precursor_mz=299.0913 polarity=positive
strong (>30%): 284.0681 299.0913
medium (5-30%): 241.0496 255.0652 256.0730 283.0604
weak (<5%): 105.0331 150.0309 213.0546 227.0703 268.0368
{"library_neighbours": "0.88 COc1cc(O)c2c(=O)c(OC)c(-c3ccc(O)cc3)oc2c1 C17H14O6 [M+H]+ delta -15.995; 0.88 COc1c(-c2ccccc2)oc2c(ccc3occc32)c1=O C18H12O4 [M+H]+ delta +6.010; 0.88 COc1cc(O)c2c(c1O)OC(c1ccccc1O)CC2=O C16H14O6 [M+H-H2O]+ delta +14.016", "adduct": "[M+H]+", "candidate_formulas": "C17H14O5 (-0.3 ppm), C10H17ClF2N4S (+3.3 ppm), C11H20Cl2N2O3 (-3.6 ppm), C12H14F4O4 (+4.0 ppm), C10H11F5N4O (-4.3 ppm); 27 CHNOPSFCl formulas within 5 ppm", "formula": "C17H14O5", "fragments": "284.0681 C16H12O5+, 283.0604 C16H11O5+, 255.0652 C15H11O4+", "neutral_losses": "CH3 (a methyl radical) to 284.0681", "class": "Phenylpropanoids and polyketides > Flavonoids", "name": "5-Hydroxy-3,7-dimethoxyflavone", "smiles": "COc1cc(O)c2c(=O)c(OC)c(-c3ccccc3)oc2c1", "main_family": "Zingiberaceae", "instrument": "Orbitrap ID-X", "collision_energy": "stepped or merged NCE 20/45/60"}
